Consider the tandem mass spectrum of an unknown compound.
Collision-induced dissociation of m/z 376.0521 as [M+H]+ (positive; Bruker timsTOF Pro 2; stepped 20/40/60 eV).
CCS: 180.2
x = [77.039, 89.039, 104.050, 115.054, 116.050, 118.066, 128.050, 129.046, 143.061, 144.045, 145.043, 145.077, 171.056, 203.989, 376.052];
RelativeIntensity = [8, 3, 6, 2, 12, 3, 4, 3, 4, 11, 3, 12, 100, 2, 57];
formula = C17H14ClN3O3S
groups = amide; benzene ring; pyrazole; aryl chloride
smiles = CS(=O)(=O)c1cc(NC(=O)c2cnn(-c3ccccc3)c2)ccc1Cl
